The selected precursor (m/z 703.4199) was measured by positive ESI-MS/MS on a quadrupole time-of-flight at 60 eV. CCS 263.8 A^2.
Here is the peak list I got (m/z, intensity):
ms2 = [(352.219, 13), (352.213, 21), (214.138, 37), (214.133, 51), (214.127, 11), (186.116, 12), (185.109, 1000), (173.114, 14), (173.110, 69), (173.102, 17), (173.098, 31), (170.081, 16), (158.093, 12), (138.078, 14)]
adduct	[2M+H]+
formula	C20H25N5O
groups	secondary amine, benzene ring, pyrazole
name	[(3,5-dimethyl-1-phenyl-1H-pyrazol-4-yl)methyl]({[(2S,3R)-2-(1H-pyrazol-4-yl)oxolan-3-yl]methyl})amine
smiles	Cc1nn(-c2ccccc2)c(C)c1CNCC1CCOC1c1cn[nH]c1
